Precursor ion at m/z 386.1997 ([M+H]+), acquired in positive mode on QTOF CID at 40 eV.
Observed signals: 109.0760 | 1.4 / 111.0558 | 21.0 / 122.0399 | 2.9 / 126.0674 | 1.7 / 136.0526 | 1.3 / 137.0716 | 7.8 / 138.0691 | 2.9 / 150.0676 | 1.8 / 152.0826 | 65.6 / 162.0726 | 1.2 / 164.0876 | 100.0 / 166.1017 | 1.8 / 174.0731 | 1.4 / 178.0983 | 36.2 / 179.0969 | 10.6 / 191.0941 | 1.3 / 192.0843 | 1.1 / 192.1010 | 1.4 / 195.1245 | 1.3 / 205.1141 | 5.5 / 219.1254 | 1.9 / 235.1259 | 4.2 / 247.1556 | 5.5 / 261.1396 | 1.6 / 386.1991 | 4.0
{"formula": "C20H24FN5O2", "smiles": "COc1cc(N2CCN(C3CCCN(c4cccc(F)c4)C3=O)CC2)ncn1", "name": "1-(3-fluorophenyl)-3-[4-(6-methoxypyrimidin-4-yl)piperazin-1-yl]piperidin-2-one"}
